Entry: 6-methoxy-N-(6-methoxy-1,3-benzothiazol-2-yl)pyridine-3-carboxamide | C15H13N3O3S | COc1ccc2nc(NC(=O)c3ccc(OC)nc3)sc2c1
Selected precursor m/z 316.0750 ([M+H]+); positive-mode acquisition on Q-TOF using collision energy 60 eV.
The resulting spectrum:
peak_list:
  - moz: 68.050
    I: 9
  - moz: 78.034
    I: 13
  - moz: 79.018
    I: 9
  - moz: 80.050
    I: 26
  - moz: 81.034
    I: 13
  - moz: 93.021
    I: 77
  - moz: 95.013
    I: 100
  - moz: 108.045
    I: 83
  - moz: 122.025
    I: 17
  - moz: 136.040
    I: 82
  - moz: 165.012
    I: 8
  - moz: 191.999
    I: 12
